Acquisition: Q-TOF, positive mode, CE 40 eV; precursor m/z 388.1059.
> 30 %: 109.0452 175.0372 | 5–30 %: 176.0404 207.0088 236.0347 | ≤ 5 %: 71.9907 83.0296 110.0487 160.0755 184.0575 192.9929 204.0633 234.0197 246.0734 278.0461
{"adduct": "[M+H]+", "formula": "C15H16F3N5O2S", "smiles": "C(=O)(CSc1nnnn1C1CC1)N(C)Cc1ccccc1OC(F)(F)F"}
